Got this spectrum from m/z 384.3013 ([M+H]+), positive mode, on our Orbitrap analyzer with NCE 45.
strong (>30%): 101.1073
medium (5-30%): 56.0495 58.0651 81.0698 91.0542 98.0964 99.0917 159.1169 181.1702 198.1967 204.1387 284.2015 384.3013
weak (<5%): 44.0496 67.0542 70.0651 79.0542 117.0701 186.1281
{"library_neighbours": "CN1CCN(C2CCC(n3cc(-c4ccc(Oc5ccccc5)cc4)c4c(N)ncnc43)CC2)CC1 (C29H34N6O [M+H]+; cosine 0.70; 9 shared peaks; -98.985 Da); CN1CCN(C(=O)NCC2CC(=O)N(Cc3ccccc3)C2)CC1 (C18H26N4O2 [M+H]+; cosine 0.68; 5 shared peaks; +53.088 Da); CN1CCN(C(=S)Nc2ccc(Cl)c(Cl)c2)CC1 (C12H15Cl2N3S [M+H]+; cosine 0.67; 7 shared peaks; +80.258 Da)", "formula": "C24H37N3O", "fragments": "284.2015 C19H26NO+; 204.1387 C13H18NO+; 101.1073 C5H13N2+; 98.0964 C6H12N+; 81.0698 C6H9+", "diagnostic_ions": "91.0542 = benzyl/tropylium", "groups": "amide, tertiary amine, benzene ring, piperazine", "smiles": "c1(C2CCC(C(=O)NC3CCC(N4CCN(C)CC4)CC3)CC2)ccccc1"}
